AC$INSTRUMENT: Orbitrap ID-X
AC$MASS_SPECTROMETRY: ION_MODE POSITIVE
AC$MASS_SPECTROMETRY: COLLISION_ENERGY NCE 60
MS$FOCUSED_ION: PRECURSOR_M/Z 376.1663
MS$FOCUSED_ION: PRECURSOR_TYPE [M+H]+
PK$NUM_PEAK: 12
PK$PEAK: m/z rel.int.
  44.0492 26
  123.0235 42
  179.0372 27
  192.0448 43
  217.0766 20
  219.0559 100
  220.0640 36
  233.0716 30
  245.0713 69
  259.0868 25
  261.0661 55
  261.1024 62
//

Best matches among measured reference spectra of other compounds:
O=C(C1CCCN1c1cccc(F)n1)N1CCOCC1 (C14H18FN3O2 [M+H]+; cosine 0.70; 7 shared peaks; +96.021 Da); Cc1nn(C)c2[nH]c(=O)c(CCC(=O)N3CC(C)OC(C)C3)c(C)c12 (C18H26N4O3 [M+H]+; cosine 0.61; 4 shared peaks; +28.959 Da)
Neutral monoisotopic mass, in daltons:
375.1594
Elemental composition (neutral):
C19H22FN3O4
What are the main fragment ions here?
233.0716 C12H10FN2O2+, 220.0640 C11H9FN2O2+, 219.0559 C11H8FN2O2+
functional_groups:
carboxylic acid; methoxy; secondary amine; aniline nitrogen; benzene ring; pyridine; piperazine
Assigned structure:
COc1c(N2CCNC(C)C2)c(F)cc2c(=O)c(C(=O)O)cn(C3CC3)c12
Any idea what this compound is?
Gatifloxacin
